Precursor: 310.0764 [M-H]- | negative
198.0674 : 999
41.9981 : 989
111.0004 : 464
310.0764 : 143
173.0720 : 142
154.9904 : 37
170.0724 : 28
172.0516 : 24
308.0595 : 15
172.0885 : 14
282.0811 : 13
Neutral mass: 311.0825
Which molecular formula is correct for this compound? C17H14ClN3O
Give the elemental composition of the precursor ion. C17H13ClN3O-
Can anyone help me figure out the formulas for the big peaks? 198.0674 C11H8N3O-, 111.0004 C6H4Cl-, 41.9981 CNO-
Degree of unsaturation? 12
SMILES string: Cc1nc2ccc(NC(=O)c3ccc(Cl)cc3)cc2nc1C
Instrument: Orbitrap ID-X
Collision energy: NCE 60%
